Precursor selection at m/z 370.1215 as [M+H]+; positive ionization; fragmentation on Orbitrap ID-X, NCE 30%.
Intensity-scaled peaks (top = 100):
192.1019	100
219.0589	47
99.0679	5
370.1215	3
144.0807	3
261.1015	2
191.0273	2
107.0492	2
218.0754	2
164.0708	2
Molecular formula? C19H19N3O3S
Groups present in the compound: amide, benzene ring, thiophene
Translate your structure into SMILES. c1ccccc1OCC(=O)NCCCn1nc(-c2cccs2)ccc1=O
